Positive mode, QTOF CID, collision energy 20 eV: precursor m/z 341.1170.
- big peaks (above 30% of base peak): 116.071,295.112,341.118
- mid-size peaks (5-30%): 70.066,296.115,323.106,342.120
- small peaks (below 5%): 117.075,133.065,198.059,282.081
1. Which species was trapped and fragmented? [M+H]+
2. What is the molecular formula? C15H20N2O5S
3. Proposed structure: CNS(=O)(=O)c1ccc(CCC(=O)N2CCCC2C(=O)O)cc1
